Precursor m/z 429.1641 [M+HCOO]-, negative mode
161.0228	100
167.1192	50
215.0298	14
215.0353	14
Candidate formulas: C19H23F3N2O3 (-0.5 ppm), C24H26ClFO (+0.7 ppm), C9H24F4N8O2S (-5.2 ppm), C14H24N8O3S (-8.6 ppm); 94 CHNOPSFCl formulas within 10 ppm. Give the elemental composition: C19H23F3N2O3. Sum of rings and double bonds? 8. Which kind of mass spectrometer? Bruker timsTOF Pro 2. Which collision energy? 40 eV. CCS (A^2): 199.7.
